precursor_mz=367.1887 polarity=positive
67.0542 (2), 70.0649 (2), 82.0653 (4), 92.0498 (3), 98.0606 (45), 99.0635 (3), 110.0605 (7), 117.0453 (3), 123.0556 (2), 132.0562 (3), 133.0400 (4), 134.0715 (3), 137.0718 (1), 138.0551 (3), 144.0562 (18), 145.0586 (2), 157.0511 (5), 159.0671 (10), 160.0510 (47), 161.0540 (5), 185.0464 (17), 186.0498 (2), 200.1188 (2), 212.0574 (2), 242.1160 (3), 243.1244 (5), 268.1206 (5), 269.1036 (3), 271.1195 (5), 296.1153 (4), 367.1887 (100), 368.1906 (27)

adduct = [M+H]+
formula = C19H22N6O2
smiles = O=C(N1CCCC1)N1CCC(c2nc(-c3ccn4cncc4c3)no2)CC1
instrument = Bruker timsTOF Pro 2
collision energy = 40 eV
ccs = 204.9
